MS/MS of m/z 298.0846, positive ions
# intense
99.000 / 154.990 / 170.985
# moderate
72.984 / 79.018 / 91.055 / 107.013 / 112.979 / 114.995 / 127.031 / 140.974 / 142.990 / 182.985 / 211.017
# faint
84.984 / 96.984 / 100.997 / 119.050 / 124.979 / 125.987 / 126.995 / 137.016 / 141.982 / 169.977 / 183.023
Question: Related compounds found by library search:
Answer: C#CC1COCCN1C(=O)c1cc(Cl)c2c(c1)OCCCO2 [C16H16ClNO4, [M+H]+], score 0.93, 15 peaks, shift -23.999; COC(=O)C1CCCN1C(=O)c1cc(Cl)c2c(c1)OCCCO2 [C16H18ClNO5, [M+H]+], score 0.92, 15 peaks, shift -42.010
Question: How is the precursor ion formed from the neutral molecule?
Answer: [M+H]+
Question: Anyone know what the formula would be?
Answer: C14H16ClNO4
Question: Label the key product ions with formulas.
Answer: 182.985 C8H4ClO3+, 170.985 C7H4ClO3+, 154.990 C7H4ClO2+, 142.990 C6H4ClO2+, 140.974 C6H2ClO2+, 127.031 C7H8Cl+, 112.979 C5H2ClO+, 99.000 C5H4Cl+
Question: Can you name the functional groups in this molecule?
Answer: amide; alcohol; benzene ring; aryl chloride
Question: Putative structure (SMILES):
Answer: O=C(c1cc(Cl)c2c(c1)OCCCO2)N1CCC1CO
Question: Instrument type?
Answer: Bruker timsTOF Pro 2
Question: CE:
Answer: 60 eV
Question: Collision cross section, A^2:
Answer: 168.6
